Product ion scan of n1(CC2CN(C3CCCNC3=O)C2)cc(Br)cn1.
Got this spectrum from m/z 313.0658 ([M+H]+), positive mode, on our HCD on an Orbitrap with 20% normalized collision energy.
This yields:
picco 99.091: 2 <C5H11N2+>, picco 127.086: 9 <C6H11N2O+>, picco 198.986: 4 <C7H8BrN2+>, picco 313.066: 100 <C12H18BrN4O+>
